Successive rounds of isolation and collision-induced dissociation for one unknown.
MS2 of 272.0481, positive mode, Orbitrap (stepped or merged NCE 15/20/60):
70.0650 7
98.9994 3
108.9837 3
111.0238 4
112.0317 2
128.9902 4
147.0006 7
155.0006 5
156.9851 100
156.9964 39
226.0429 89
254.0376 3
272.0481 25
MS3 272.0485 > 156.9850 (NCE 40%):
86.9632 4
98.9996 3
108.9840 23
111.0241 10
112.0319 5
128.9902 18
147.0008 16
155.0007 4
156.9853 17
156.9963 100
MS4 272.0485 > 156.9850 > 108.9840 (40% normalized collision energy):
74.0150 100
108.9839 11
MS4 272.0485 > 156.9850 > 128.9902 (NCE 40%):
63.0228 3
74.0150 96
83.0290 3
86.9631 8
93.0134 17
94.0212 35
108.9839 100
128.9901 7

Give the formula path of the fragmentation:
C12H12ClFNO3+ -(C5H9NO2)-> C7H3ClFO+ -(CHFO)-> C6H2Cl+
C12H12ClFNO3+ -(C5H9NO2)-> C7H3ClFO+ -(CO)-> C6H3ClF+
1. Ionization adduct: [M+H]+
2. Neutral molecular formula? C12H11ClFNO3
3. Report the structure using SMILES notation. O=C(O)C1CCCN1C(=O)c1cccc(F)c1Cl
